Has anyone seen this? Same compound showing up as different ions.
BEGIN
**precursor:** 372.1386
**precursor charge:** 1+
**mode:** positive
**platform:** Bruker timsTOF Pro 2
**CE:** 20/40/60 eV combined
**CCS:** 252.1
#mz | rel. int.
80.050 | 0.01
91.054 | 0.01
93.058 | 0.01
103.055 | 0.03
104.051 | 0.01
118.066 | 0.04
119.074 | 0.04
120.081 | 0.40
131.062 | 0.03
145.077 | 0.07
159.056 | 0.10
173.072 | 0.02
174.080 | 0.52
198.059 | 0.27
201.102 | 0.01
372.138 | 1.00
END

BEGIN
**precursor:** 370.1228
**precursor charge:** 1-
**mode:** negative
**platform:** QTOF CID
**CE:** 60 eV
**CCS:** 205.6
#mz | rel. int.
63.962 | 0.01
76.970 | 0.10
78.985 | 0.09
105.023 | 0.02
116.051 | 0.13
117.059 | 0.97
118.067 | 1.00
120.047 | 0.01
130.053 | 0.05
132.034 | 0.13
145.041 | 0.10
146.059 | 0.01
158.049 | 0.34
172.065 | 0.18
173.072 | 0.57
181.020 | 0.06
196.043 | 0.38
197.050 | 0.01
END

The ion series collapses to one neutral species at 371.1313 from 372.1386 as [M+H]+, 371.1301 from 370.1228 as [M-H]-.
FORMULA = C19H21N3O3S
FRAGMENTS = from the [M-H]- precursor, 196.043 C9H10NO2S-, 173.072 C10H9N2O-, 158.049 C9H6N2O-, 118.067 C8H8N-, 117.059 C8H7N-
SMILES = CC(Nc1ccc2nc(C3CC3)oc2c1)c1ccc(NS(C)(=O)=O)cc1
